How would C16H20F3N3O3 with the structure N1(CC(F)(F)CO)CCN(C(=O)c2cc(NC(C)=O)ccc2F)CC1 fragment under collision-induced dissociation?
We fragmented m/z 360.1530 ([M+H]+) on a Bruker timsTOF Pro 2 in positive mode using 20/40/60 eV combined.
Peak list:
strong (>30%): 180.0469 360.1545 [C16H21F3N3O3+]
medium (5-30%): 83.0297 [C2H5F2O+] 110.0410 [C3H6F2NO+] 111.0247 138.0362 152.0519 317.1116 [C14H16F3N2O3+]
weak (<5%): 139.0199 223.0884 249.1048
Collision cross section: 173.6
